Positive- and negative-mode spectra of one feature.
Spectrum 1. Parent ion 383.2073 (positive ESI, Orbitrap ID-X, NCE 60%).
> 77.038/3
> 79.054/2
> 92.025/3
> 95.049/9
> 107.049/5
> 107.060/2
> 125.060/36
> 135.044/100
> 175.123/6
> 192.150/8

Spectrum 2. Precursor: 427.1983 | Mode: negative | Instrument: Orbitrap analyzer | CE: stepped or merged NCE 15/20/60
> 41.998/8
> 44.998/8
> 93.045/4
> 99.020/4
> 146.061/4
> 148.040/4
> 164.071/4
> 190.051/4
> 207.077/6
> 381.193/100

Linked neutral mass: 382.2000 from 383.2073 as [M+H]+; 382.2001 from 427.1983 as [M+HCOO]-
{"formula": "C21H26N4O3", "fragments": "from the [M+H]+ precursor, 192.150 C11H18N3+, 175.123 C11H15N2+, 135.044 C8H7O2+, 107.049 C7H7O+, 95.049 C6H7O+", "smiles": "O=C(CNC(=O)c1cccc(OC)c1)NCC1CCN(c2ccncc2)CC1"}
